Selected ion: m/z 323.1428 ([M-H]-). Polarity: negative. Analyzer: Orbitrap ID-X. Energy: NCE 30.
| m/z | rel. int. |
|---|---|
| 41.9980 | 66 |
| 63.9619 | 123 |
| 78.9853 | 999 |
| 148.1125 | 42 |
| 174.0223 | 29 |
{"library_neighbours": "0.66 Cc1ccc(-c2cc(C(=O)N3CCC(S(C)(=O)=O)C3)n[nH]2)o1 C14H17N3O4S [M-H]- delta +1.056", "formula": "C16H24N2O3S", "diagnostic_ions": "41.9980 = cyanate", "groups": "sulfone; urea; benzene ring; pyrrolidine", "smiles": "CC(C)(C)c1ccc(NC(=O)N2CCC(S(C)(=O)=O)C2)cc1"}
